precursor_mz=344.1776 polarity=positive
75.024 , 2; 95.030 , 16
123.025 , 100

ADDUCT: [M+H]+
NEUTRAL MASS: 343.1696
CANDIDATE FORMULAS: C19H22FN3O2 (+2.1 ppm), C14H28F2NO4P (-6.1 ppm), C14H31ClNO4P (+7.0 ppm), C16H26FN3O2S (-7.7 ppm); 46 CHNOPSFCl formulas within 10 ppm
FORMULA: C19H22FN3O2
FRAGMENTS: 123.025 C7H4FO+; 95.030 C6H4F+
NAME: 5-[(3aS,6aS)-2-(4-fluorobenzoyl)-octahydrocyclopenta[c]pyrrol-3a-yl]-3-(propan-2-yl)-1,2,4-oxadiazole
SMILES: n1oc(C23CCCC2CN(C(=O)c2ccc(F)cc2)C3)nc1C(C)C
INSTRUMENT: Bruker timsTOF Pro 2
COLLISION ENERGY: 40 eV
CCS: 178.5
